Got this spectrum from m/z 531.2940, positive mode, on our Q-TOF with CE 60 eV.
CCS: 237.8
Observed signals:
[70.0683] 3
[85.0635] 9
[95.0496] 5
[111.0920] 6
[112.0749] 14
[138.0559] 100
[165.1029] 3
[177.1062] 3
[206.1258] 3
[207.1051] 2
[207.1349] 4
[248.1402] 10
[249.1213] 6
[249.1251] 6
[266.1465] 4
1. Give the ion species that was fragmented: [2M+H]+
2. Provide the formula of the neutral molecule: C13H19N3O3
3. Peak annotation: 248.1402 C13H18N3O2+, 138.0559 C7H8NO2+, 112.0749 C6H10NO+
4. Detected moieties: amide, lactam
5. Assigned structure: CCc1nc(C(=O)NC2CCC(=O)NC2C)c(C)o1
